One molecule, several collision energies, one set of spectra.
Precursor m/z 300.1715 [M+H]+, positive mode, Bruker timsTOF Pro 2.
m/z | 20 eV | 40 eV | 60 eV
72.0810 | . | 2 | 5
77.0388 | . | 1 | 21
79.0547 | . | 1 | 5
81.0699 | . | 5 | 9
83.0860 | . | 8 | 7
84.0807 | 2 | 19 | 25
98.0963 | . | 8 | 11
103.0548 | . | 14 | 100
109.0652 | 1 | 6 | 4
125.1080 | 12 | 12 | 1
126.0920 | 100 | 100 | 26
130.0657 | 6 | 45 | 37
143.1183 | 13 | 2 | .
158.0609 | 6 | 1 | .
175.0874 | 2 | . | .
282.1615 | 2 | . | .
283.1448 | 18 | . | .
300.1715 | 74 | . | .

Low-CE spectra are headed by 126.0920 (C7H12NO+); high-CE spectra are headed by 103.0548 (C8H7+).
Q: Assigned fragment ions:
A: 283.1448 C17H19N2O2+, 143.1183 C7H15N2O+, 130.0657 C9H8N+, 126.0920 C7H12NO+, 125.1080 C7H13N2+, 103.0548 C8H7+, 98.0963 C6H12N+, 84.0807 C5H10N+
Q: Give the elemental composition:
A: C17H21N3O2
Q: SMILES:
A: CC1(C)NC(=O)CCC1NC(=O)Cc1ccccc1CC#N
Q: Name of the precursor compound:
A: 2-[2-(cyanomethyl)phenyl]-N-(2,2-dimethyl-6-oxopiperidin-3-yl)acetamide
